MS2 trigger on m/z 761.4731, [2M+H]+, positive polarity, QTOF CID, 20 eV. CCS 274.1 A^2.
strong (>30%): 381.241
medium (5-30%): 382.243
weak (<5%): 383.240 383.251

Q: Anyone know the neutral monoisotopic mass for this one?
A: 380.2325
Q: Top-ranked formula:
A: C21H28N6O
Q: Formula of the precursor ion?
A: C42H57N12O2+
Q: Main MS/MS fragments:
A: 381.241 C21H29N6O+
